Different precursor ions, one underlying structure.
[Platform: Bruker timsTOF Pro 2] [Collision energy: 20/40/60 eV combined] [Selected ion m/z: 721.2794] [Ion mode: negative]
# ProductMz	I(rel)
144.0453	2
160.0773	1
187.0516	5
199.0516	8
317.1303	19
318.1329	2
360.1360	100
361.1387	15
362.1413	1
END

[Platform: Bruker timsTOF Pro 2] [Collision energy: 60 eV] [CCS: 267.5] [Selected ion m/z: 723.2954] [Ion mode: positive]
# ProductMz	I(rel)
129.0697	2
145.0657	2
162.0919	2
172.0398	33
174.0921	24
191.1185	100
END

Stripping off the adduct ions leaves 361.1433 from 721.2794 as [2M-H]-, 361.1441 from 723.2954 as [2M+H]+.
{"formula": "C21H19N3O3", "fragments": "from the [2M+H]+ precursor, 191.1185 C11H15N2O+, 174.0921 C11H12NO+, 172.0398 C10H6NO2+", "smiles": "NC(=O)C1CN(C(=O)c2c[nH]c(=O)c3ccccc23)CC1c1ccccc1", "name": "rac-(3R,4S)-1-(1-oxo-1,2-dihydroisoquinoline-4-carbonyl)-4-phenylpyrrolidine-3-carboxamide"}
